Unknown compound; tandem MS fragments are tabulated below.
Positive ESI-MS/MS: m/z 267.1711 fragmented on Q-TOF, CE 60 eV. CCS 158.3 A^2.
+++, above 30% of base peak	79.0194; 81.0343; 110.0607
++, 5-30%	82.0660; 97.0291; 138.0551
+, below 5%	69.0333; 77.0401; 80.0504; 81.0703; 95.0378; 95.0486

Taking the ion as [M+H]+, the neutral mass is 267.1711 - 1.0073 = 266.1638 Da.
10 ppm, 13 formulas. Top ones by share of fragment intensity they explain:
C11H23FN2O4 -1.4 ppm, 83%
C14H22N2O3 +2.9 ppm, 100%
C12H19FN6 -6.4 ppm, 54%
C7H19FN8O2 +8.7 ppm, 88%
Fragment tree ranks C14H22N2O3 first (+2.9 ppm, RDBE 5).
Diagnostic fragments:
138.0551 C7H8NO2+, loss of C7H15NO
110.0607 C6H8NO+, loss of C8H15NO2
97.0291 C5H5O2+, loss of C9H18N2O
82.0660 C5H8N+, loss of C9H15NO3
81.0343 C5H5O+, loss of C9H18N2O2
80.0504 C5H6N+, loss of C9H17NO3
79.0194 C5H3O+, loss of C9H20N2O2
It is 5-{[(2-hydroxycyclohexyl)(methyl)amino]methyl}-N-methylfuran-2-carboxamide, C14H22N2O3; SMILES string CNC(=O)c1ccc(CN(C)C2CCCCC2O)o1.
